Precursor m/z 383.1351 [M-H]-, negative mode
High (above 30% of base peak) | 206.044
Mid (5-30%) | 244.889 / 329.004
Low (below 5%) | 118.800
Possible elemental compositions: C11H24N6O7S (-0.9 ppm), C20H21FN4OS (+1.0 ppm), C14H24Cl2F2N6 (+4.2 ppm); 119 CHNOPSFCl formulas within 10 ppm
Suggest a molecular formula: C20H21FN4OS
Which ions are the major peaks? 206.044 C11H9FNS-
Functional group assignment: amide, benzene ring, piperidine, pyrazole, thiazole, aryl fluoride
SMILES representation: C1CCC(c2ccn[nH]2)CN1C(=O)c1sc(Cc2ccc(F)cc2)nc1C
Instrument: Bruker timsTOF Pro 2
Energy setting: 20 eV
Collision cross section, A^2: 214.0
